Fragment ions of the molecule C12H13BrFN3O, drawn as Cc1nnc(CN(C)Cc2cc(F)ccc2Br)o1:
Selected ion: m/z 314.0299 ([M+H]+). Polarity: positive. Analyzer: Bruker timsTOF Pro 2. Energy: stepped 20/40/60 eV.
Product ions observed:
107.0297:148[C7H4F+] 108.0376:358[C7H5F+] 186.9561:999[C7H5BrF+] 229.9981:672[C9H10BrFN+]
